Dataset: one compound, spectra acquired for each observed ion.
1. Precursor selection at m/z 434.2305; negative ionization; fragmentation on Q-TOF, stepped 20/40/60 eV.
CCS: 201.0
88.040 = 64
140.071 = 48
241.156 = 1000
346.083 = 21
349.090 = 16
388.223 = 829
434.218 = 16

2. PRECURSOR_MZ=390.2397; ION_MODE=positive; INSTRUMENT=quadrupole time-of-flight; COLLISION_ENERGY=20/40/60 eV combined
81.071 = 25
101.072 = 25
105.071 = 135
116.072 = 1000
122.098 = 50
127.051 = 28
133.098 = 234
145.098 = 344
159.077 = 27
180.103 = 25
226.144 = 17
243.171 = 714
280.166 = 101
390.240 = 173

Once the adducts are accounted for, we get 389.2323 from 434.2305 as [M+HCOO]-; 389.2324 from 390.2397 as [M+H]+.
{"formula": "C21H31N3O4", "fragments": "from the [M+H]+ precursor, 280.166 C14H22N3O3+, 243.171 C12H23N2O3+, 145.098 C6H13N2O2+, 116.072 C5H10NO2+, 105.071 C8H9+", "name": "7-(2-methoxyacetyl)-N-[(3-methylphenyl)methyl]-3-oxa-7,10-diazaspiro[5.6]dodecane-10-carboxamide", "smiles": "C(NC(=O)N1CCN(C(=O)COC)C2(CCOCC2)CC1)c1cccc(C)c1"}
